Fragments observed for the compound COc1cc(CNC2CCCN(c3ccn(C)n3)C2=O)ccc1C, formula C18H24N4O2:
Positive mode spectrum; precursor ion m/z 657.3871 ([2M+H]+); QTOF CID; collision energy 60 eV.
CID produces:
INTENSE (30-100%): m/z 135.082 [C9H11O+]
MODERATE (5-30%): m/z 150.103 [C8H12N3+]; 232.145; 284.176 [C17H22N3O+]
FAINT (0-5%): m/z 105.071 [C8H9+]
